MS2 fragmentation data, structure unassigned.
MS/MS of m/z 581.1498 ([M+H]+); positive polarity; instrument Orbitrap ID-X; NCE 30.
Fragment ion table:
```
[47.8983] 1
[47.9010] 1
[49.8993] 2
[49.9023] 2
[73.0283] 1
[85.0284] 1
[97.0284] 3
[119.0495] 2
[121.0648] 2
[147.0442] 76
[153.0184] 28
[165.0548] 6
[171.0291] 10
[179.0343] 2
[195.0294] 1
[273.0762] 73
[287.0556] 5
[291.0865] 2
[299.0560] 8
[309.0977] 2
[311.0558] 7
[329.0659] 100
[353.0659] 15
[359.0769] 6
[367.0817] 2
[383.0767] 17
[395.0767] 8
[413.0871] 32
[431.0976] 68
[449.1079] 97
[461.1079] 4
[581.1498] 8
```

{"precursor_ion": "C26H29O15+", "neutral_losses": "C5H8O4 (an anhydropentose) to 449.1079", "formula": "C26H28O15", "rdbe": "13", "class": "Flavonoids / Flavonoid glycosides", "smiles": "O=c1cc(-c2ccc(O)c(O)c2)oc2c(C3OC(CO)C(O)C(O)C3OC3OCC(O)C(O)C3O)c(O)cc(O)c12", "name": "2''-O-beta-D-Xylopyranosylorientin"}
